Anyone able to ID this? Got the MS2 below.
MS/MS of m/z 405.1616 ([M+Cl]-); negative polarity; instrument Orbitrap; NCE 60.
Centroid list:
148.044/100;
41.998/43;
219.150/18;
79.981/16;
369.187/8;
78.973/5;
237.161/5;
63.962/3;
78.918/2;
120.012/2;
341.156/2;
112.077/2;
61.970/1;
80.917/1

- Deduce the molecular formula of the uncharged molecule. C18H30N2O4S
- Tentative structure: C1(C(=O)NS(=O)(=O)CC2CCC2)CCC(NC(=O)C2CCCC2)CC1
